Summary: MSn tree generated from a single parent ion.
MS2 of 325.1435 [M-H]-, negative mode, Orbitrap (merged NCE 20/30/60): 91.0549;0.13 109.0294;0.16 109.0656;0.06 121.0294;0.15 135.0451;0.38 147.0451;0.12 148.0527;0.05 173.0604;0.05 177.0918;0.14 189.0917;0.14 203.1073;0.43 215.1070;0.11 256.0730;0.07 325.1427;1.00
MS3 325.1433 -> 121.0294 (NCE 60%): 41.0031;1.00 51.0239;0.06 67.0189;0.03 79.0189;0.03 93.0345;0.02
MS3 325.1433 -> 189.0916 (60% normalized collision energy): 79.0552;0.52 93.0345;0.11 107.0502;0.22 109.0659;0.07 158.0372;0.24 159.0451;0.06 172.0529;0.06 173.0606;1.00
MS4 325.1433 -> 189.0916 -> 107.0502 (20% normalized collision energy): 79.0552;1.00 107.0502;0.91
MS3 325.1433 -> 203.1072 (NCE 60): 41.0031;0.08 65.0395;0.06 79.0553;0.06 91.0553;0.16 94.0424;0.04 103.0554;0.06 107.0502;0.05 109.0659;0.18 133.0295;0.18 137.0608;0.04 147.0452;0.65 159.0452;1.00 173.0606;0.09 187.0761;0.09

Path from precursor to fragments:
C20H21O4- -(C13H16O2)-> C7H5O2-
C20H21O4- -(C8H8O2)-> C12H13O2- -(C5H6O)-> C7H7O-
C20H21O4- -(C7H6O2)-> C13H15O2-
1. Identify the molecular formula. C20H22O4
2. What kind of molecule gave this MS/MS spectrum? Isoflavans
3. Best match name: Preglabridin
4. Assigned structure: CC(C)=CCc1c(O)ccc2c1OCC(c1ccc(O)cc1O)C2
